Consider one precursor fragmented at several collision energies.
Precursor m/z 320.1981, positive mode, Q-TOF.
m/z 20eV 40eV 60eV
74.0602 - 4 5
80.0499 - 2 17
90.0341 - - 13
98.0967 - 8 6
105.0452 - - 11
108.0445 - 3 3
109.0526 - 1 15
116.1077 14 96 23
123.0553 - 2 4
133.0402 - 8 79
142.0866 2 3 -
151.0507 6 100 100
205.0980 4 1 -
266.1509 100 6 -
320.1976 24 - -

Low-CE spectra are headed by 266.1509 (C13H20N3O3+); high-CE spectra are headed by 151.0507 (C7H7N2O2+).
adduct	[M+H]+
fragments	266.1509 C13H20N3O3+, 151.0507 C7H7N2O2+, 133.0402 C7H5N2O+, 116.1077 C6H14NO+, 109.0526 C6H7NO+, 105.0452 C6H5N2+, 90.0341 C6H4N+, 80.0499 C5H6N+
formula	C17H25N3O3
smiles	CCC1CN(C(=O)NCc2ccnc(OCC3CC3)c2)CCO1
